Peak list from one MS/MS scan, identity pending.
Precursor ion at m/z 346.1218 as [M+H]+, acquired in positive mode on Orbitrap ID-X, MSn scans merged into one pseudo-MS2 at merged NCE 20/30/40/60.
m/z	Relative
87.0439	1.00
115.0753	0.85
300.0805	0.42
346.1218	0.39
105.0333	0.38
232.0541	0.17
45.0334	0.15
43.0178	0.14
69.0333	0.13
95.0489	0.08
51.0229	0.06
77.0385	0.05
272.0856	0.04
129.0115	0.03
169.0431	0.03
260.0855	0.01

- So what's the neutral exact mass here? 345.1147
- Formula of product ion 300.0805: C15H14N3O2S+
- Losses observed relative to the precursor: C2H6O (ethanol) to 300.0805
- Key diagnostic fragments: 105.0333 = benzoyl; 77.0385 = phenyl
- What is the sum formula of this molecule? C17H19N3O3S
- Any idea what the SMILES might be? CCOC(=O)CCCSc1ccc(NC(=O)c2ccccc2)nn1
